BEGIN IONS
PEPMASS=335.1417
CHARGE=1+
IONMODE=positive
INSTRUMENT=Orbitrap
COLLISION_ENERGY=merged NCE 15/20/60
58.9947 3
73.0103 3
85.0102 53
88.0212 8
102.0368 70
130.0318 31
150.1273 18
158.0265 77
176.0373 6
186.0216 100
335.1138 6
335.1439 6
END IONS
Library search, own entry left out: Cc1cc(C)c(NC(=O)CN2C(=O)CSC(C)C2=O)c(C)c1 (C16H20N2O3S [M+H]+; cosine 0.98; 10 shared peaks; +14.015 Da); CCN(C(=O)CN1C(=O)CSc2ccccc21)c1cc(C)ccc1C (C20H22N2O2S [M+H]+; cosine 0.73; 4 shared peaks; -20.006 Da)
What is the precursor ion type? [M+H]+
So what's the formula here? C17H22N2O3S
Which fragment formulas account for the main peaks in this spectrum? 186.0216 C7H8NO3S+; 158.0265 C6H8NO2S+; 102.0368 C4H8NS+
Known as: N-(4-butylphenyl)-2-(2-methyl-3,5-dioxothiomorpholin-4-yl)acetamide
Structure, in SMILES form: c1(NC(=O)CN2C(=O)CSC(C)C2=O)ccc(CCCC)cc1
